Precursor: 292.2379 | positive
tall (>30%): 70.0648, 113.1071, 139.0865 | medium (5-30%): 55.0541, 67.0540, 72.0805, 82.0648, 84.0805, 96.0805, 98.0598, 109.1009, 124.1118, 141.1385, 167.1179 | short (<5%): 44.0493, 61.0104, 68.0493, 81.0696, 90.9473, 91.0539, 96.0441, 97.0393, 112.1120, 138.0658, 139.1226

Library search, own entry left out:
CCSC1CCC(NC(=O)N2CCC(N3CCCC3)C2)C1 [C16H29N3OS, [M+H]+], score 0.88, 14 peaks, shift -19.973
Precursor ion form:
[M+H]+
Monoisotopic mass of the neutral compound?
291.2311
Anyone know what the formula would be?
C17H29N3O
Give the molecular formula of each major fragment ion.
167.1179 C9H15N2O+, 139.0865 C7H11N2O+, 124.1118 C8H14N+, 113.1071 C6H13N2+, 96.0805 C6H10N+, 84.0805 C5H10N+, 70.0648 C4H8N+, 67.0540 C5H7+
Neutral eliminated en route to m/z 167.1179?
C8H15N
IHD?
5
Top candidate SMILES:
O=C(NCC12CCC(CC1)C2)N1CCC(N2CCCC2)C1
Instrument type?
Orbitrap ID-X
Energy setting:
NCE 60
